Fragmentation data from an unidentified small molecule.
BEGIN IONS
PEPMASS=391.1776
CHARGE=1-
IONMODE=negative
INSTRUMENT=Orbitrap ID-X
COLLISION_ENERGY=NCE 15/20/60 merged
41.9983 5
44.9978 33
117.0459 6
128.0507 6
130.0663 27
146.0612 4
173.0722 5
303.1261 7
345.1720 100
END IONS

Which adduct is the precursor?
[M+HCOO]-
Which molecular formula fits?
C21H22N4O
Which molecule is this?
2-(1H-INDOL-3-YL)-N-{[1-(PROPAN-2-YL)-1H-1,3-BENZODIAZOL-5-YL]METHYL}ACETAMIDE
Putative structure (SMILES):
CC(C)n1cnc2cc(CNC(=O)Cc3c[nH]c4ccccc34)ccc21
